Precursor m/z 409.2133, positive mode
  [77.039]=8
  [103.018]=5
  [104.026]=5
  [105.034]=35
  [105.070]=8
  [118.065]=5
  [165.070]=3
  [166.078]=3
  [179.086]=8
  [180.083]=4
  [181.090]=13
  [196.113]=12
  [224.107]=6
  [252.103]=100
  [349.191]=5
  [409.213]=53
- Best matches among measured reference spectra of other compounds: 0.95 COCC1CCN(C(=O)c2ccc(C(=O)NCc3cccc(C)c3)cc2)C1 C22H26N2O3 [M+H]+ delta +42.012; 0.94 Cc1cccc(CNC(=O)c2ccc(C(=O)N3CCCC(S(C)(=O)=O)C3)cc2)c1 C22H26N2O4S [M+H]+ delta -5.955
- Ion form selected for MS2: [M+H]+
- Monoisotopic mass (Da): 408.2049
- What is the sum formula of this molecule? C24H28N2O4
- Elucidated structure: COC(=O)C1(C)CN(C(=O)c2ccc(C(=O)NCc3cccc(C)c3)cc2)CC1C
- Which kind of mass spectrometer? Bruker timsTOF Pro 2
- Collision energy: stepped 20/40/60 eV
- CCS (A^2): 216.8
